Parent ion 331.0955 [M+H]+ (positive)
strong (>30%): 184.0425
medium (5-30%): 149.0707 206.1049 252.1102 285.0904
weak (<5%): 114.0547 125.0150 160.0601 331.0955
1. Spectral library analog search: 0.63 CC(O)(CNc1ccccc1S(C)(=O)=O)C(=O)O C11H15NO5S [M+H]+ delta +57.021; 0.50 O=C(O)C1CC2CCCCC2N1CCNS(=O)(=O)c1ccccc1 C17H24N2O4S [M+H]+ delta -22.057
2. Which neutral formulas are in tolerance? C16H15ClN4O2 (-0.4 ppm), C13H18N2O6S (-1.0 ppm), C9H14F4N6OS (-1.1 ppm); 40 CHNOPSFCl formulas within 5 ppm
3. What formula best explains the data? C13H18N2O6S
4. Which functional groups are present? carboxylic acid; amide; methoxy; aniline nitrogen; sulfonamide; benzene ring
5. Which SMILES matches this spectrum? COC(C)(C(=O)O)C(=O)NCc1ccccc1NS(C)(=O)=O
6. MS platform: Orbitrap ID-X
7. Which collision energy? NCE 20%
